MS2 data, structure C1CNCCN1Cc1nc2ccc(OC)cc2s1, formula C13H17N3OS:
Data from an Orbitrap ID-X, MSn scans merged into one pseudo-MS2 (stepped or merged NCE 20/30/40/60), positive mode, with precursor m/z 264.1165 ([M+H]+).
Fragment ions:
m/z 42.034|0.05; 44.979|0.09; 56.049|0.18; 63.023|0.10; 70.065|0.14; 89.038|0.04; 90.034|0.18; 91.042|0.07; 95.049|0.04; 99.092|0.41; 106.995|0.06; 108.003|0.05; 134.006|0.20; 134.060|0.04; 135.014|0.21; 161.005|0.05; 162.001|0.79; 163.009|0.48; 178.032|1.00; 264.117|0.25.
